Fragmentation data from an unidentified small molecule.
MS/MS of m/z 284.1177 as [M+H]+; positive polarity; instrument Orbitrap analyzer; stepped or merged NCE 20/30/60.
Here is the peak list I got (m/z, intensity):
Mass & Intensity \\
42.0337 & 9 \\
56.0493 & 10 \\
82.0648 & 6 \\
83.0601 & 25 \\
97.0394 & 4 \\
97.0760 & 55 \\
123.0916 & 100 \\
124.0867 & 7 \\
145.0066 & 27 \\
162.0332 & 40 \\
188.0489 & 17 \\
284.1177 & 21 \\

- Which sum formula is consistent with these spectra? C11H17N5O2S
- Putative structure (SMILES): Cc1c(C(C)NS(=O)(=O)c2cnn(C)c2)cnn1C
- Name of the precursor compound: N-[1-(1,5-dimethyl-1H-pyrazol-4-yl)ethyl]-1-methyl-1H-pyrazole-4-sulfonamide
